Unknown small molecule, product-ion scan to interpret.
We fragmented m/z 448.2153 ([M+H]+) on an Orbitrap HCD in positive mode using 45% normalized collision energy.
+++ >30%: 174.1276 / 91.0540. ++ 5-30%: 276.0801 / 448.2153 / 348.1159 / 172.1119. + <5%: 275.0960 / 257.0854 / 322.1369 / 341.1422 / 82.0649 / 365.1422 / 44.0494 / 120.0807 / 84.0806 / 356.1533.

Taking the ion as [M+H]+, the neutral mass is 448.2153 - 1.0073 = 447.2080 Da.
Accurate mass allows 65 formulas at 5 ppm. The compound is C25H29N5OS (-2.8 ppm, 14 rings plus double bonds).
Product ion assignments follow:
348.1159 C20H18N3OS+, loss of C5H12N2
341.1422 C18H21N4OS+, loss of C7H9N
275.0960 C13H15N4OS+, loss of C12H15N
257.0854 C13H13N4S+, loss of C12H17NO
174.1276 C12H16N+, loss of C13H14N4OS
172.1119 C12H14N+, loss of C13H16N4OS
91.0540 C7H7+, loss of C18H23N5OS; benzyl/tropylium
Q: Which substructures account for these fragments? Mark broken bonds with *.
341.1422 *CCC(CC*)NC(=O)c1csc(-c2ccc(N3CCCC3)nc2)n1
275.0960 *NC(=O)c1csc(-c2ccc(N3CCCC3)nc2)n1
174.1276 *C1CCN(Cc2ccccc2)CC1
172.1119 *C1CCN(Cc2ccccc2)CC1
Record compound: N-(1-BENZYLPIPERIDIN-4-YL)-2-[6-(PYRROLIDIN-1-YL)PYRIDIN-3-YL]-1,3-THIAZOLE-4-CARBOXAMIDE [C25H29N5OS] C1CN(Cc2ccccc2)CCC1NC(=O)c1csc(-c2ccc(N3CCCC3)nc2)n1
